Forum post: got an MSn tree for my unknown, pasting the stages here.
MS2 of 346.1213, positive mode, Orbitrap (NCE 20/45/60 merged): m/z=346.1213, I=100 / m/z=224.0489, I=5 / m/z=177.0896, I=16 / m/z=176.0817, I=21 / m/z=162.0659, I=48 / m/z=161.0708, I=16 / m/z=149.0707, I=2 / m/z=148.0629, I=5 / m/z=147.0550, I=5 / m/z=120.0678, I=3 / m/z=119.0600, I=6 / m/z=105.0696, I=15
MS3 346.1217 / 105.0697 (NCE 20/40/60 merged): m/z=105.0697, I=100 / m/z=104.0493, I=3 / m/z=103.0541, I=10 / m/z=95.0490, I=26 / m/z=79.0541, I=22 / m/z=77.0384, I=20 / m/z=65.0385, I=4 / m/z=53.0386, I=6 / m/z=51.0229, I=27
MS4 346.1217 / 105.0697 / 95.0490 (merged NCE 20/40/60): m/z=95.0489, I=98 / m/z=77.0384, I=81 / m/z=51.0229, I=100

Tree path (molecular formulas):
C17H20N3O3S+, minus C9H11N3O3S gives C8H9+
{"adduct": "[M+H]+", "formula": "C17H19N3O3S", "smiles": "Cc1cccc(CS(=O)(=O)NCc2ccc(-c3ccnn3C)o2)c1"}
